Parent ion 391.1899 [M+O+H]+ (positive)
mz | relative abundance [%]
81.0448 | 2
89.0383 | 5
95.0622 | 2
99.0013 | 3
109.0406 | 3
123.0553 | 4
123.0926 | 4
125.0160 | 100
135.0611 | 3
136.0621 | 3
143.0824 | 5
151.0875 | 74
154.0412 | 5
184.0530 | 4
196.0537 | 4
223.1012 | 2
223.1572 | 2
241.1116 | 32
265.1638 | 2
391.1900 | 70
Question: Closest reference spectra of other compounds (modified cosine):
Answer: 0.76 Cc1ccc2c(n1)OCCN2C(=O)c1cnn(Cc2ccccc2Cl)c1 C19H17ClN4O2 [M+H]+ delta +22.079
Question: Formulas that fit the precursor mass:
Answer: C20H27ClN4O (+1.0 ppm), C18H23FN6O2 (+2.8 ppm), C14H29ClF2N4O3 (-5.1 ppm), C21H22N6O (+5.9 ppm), C12H28F2N6O3S (-9.2 ppm); 72 CHNOPSFCl formulas within 10 ppm
Question: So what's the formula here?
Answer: C20H27ClN4O
Question: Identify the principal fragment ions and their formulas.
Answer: 154.0412 C8H9ClN+, 125.0160 C7H6Cl+, 123.0926 C7H11N2+, 123.0553 C6H7N2O+, 89.0383 C7H5+
Question: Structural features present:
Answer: amide, tertiary amine, benzene ring, pyrazole, aryl chloride
Question: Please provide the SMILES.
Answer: Cc1n[nH]c(C(C)C)c1C(=O)N1CCCN(Cc2ccc(Cl)cc2)CC1
Question: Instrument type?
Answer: Bruker timsTOF Pro 2
Question: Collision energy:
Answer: 20/40/60 eV combined
Question: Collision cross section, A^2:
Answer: 195.3
